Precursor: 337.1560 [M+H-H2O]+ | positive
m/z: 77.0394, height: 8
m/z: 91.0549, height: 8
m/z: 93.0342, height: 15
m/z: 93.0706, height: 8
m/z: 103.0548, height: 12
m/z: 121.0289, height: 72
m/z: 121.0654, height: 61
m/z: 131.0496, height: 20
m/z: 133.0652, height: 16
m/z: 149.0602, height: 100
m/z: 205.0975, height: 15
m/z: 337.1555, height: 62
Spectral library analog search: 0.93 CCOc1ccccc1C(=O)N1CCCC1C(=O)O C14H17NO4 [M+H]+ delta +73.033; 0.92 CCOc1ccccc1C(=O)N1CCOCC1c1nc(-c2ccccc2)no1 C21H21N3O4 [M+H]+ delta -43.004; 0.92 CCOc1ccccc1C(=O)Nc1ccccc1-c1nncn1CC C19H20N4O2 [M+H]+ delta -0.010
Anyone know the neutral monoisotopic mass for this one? 354.1580
Composition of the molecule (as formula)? C20H22N2O4
Functional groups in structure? amide; alcohol; benzene ring
Name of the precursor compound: 2-[(2-ethoxyphenyl)formamido]-N-(2-hydroxy-2,3-dihydro-1H-inden-1-yl)acetamide
Best-matching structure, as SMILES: CCOc1ccccc1C(=O)NCC(=O)NC1c2ccccc2CC1O
Instrument: Bruker timsTOF Pro 2
CE: stepped 20/40/60 eV
